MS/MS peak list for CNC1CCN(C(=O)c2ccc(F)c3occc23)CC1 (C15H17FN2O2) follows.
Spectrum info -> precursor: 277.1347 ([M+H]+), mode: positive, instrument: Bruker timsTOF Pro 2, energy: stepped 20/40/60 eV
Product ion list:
163.021  100 C9H4FO2+; 135.025  30 C8H4FO+; 107.030  22 C7H4F+; 277.136  16 C15H18FN2O2+; 246.094  11 C14H13FNO2+
